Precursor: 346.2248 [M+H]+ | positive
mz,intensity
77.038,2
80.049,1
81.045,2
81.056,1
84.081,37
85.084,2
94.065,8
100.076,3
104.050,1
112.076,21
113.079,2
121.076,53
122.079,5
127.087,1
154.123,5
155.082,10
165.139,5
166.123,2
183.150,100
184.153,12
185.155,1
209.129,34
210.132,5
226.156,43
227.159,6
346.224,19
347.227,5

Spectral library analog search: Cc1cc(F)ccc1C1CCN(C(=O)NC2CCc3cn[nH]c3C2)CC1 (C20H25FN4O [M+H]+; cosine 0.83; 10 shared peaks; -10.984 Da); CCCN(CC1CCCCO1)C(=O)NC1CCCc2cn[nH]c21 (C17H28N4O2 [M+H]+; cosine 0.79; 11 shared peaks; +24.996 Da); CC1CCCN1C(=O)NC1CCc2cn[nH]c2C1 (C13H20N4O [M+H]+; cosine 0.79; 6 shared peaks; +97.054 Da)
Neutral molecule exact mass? 345.2165
Which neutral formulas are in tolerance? C15H28FN5O3 (-0.3 ppm), C13H30F3N5S (+0.4 ppm), C18H27N5O2 (+3.0 ppm), C23H27N3 (-8.6 ppm); 17 CHNOPSFCl formulas within 10 ppm
Formula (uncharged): C18H27N5O2
Anything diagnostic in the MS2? 84.081 = tetrahydropyridinium (piperidine type)
Which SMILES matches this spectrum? O=C(NCC1CC1)C1CCCN(C(=O)NC2CCCc3cn[nH]c32)C1
Instrument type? Bruker timsTOF Pro 2
Energy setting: 20/40/60 eV combined
Collision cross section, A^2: 185.8
